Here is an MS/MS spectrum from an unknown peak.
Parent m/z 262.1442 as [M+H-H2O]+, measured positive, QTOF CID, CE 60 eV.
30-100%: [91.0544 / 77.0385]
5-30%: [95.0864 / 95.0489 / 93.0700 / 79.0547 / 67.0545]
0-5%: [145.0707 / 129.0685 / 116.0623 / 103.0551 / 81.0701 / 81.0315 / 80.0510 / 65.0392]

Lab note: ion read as [M+H-H2O]+, so M = 262.1442 + 17.0033 = 279.1475 Da.
10 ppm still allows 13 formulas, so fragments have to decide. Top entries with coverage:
C15H21NO4 +1.5 ppm, 99%
C9H22N5O3P +5.2 ppm, 99%
C8H18FN7O3 +7.1 ppm, 100%
C13H18FN5O -7.3 ppm, 99%
Parsimony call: C15H21NO4 (+1.5 ppm, RDBE 6) beats C8H18FN7O3, which covers the fragments equally but needs more heteroatom kinds.
Fragment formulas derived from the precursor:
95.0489 C6H7O+, loss of C9H13NO2
93.0700 C7H9+, loss of C8H11NO3
91.0544 C7H7+, loss of C8H13NO3
79.0547 C6H7+, loss of C9H13NO3
77.0385 C6H5+, loss of C9H15NO3
Identified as (1RS,3RS,5RS)-3-[(1R,3R,5S)-8-oxabicyclo[3.2.1]octane-3-amido]bicyclo[3.1.0]hexane-1-carboxylic acid (C15H21NO4); SMILES: O=C(NC1CC2CC2(C(=O)O)C1)C1CC2CCC(C1)O2
